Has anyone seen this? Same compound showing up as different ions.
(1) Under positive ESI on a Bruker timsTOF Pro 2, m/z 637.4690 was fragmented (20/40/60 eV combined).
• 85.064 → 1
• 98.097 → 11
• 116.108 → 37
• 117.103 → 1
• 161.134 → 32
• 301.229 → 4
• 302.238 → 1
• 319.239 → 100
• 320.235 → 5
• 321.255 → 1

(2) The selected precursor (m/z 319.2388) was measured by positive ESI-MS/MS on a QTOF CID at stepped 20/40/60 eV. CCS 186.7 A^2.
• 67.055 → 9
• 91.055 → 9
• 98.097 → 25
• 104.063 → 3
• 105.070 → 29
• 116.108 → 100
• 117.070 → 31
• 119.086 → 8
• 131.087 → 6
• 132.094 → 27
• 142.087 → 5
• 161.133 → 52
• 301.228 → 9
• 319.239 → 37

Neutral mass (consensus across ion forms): 318.2309 from 637.4690 as [2M+H]+; 318.2315 from 319.2388 as [M+H]+
What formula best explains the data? C19H30N2O2. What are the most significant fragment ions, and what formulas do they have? from the [M+H]+ precursor, 161.133 C12H17+, 132.094 C10H12+, 117.070 C9H9+, 116.108 C6H14NO+, 98.097 C6H12N+. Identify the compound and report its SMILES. CCC(C)(C)c1ccc(CNC(=O)N(C)CC2CC(O)C2)cc1.
